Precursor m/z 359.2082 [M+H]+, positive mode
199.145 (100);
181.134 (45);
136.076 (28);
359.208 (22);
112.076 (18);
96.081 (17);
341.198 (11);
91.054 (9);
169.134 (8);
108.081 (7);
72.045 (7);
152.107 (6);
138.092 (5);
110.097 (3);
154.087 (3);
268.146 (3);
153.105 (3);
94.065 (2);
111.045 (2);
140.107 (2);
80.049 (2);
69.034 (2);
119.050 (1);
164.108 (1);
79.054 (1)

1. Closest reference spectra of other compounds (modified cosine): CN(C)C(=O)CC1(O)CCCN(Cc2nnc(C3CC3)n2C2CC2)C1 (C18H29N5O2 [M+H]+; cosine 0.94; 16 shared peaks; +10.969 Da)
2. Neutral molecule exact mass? 358.2005
3. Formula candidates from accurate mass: C19H26N4O3 (+1.2 ppm), C10H31N8O2PS (-5.3 ppm), C15H32ClFN2O4 (-7.1 ppm), C15H22N10O (+8.7 ppm), C14H24F2N8O (-8.9 ppm); 44 CHNOPSFCl formulas within 10 ppm
4. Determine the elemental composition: C19H26N4O3
5. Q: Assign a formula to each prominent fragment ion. 199.145 C10H19N2O2+, 181.134 C10H17N2O+, 136.076 C8H10NO+, 112.076 C6H10NO+, 96.081 C6H10N+
6. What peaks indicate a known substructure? 91.054 = benzyl/tropylium
7. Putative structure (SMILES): CN(C)C(=O)CC1(O)CCCN(Cc2nc(Cc3ccccc3)no2)C1
8. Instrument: Bruker timsTOF Pro 2
9. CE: stepped 20/40/60 eV
10. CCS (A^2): 184.0
